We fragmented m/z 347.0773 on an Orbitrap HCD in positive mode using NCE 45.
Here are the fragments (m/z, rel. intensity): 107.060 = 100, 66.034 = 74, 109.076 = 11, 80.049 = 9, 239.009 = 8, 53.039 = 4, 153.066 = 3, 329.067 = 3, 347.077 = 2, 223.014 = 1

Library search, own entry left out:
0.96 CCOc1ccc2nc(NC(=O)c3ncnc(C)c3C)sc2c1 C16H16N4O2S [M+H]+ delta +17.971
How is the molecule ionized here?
[M+H]+
What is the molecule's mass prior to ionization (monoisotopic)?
346.0700
Molecular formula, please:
C16H12F2N4OS
Calc. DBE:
12
Deduced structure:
n1cnc(C(=O)Nc2nc(-c3ccc(F)cc3F)cs2)c(C)c1C
What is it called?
N-[4-(2,4-Difluorophenyl)-1,3-thiazol-2-yl]-5,6-dimethylpyrimidine-4-carboxamide
